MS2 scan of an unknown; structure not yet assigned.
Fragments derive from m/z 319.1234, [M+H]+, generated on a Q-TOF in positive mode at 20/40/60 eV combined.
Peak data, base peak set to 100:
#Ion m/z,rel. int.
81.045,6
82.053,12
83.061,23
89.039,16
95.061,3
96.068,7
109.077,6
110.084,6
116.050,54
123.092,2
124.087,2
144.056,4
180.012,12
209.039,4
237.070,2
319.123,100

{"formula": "C15H18N4O2S", "smiles": "N#Cc1ccc(S(=O)(=O)NCCCn2ccnc2C)c(C)c1", "name": "4-cyano-2-methyl-N-[3-(2-methyl-1H-imidazol-1-yl)propyl]benzene-1-sulfonamide"}
